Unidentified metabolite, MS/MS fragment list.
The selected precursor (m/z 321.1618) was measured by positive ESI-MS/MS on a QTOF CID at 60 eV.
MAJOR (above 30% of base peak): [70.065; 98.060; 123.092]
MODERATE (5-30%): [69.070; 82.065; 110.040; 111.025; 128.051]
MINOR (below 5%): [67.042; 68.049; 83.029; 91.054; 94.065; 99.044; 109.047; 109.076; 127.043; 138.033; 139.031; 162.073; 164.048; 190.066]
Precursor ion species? [M+H]+. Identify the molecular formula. C17H21FN2O3. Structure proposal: c1cc(F)cc(OC2CCCC2)c1NC(=O)C1CCCC(=O)N1.
